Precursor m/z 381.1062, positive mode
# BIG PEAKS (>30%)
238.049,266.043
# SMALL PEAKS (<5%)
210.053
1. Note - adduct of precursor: [M+H]+
2. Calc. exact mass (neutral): 380.0984
3. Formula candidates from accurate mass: C18H15F3N2O4 (+1.4 ppm), C10H21N8O2PS2 (+6.0 ppm), C20H22ClFO2S (-6.3 ppm); 166 CHNOPSFCl formulas within 10 ppm
4. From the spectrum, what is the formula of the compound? C18H15F3N2O4
5. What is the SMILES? O=C(O)C1CCCN1C(=O)c1ccc(Oc2ccc(C(F)(F)F)cn2)cc1
6. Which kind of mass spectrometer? Bruker timsTOF Pro 2
7. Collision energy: 40 eV
8. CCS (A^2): 190.7
